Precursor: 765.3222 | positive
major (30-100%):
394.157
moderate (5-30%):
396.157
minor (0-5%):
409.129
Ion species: [2M+Na]+. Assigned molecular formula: C20H25N3O2S. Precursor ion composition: C40H50N6NaO4S2+. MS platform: Bruker timsTOF Pro 2. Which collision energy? 60 eV. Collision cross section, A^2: 270.9.
